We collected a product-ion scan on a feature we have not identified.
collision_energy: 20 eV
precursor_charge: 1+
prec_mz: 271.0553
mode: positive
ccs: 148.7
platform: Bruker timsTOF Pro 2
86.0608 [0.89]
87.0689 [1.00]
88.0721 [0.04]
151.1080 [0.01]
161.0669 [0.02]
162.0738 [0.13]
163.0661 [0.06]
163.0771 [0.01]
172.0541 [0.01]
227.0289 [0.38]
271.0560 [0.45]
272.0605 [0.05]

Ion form [M+H]+; neutral M computed as 271.0553 - 1.0073 = 270.0480.
Of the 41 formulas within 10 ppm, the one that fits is C11H11FN2O3S (+2.2 ppm, RDBE 7).
The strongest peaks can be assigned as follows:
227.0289 C9H8FN2O2S+, loss of C2H4O
87.0689 C4H9NO+, loss of C7H3FNO2S
86.0608 C4H8NO+, loss of C7H4FNO2S
Fragment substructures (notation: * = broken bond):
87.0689 *N1CCOCC1
86.0608 *N1CCOCC1
Result: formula C11H11FN2O3S, SMILES N#Cc1c(F)cccc1S(=O)(=O)N1CCOCC1
